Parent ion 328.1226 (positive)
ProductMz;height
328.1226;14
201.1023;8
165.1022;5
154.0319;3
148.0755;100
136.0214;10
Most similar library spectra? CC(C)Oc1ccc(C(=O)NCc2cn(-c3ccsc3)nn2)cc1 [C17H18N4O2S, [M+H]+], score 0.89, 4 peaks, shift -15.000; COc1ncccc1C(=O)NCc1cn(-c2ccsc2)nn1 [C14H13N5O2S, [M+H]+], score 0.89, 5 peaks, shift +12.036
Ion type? [M+H]+
Exact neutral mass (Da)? 327.1154
Suggest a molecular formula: C16H17N5OS
Formula, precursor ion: C16H18N5OS+
Top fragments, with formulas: 165.1022 C9H13N2O+; 148.0755 C9H10NO+
Present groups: amide; aniline nitrogen; benzene ring; thiophene
Connectivity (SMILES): CN(C)c1cccc(C(=O)NCc2cn(-c3ccsc3)nn2)c1
Which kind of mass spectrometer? Orbitrap ID-X
Which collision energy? NCE 20
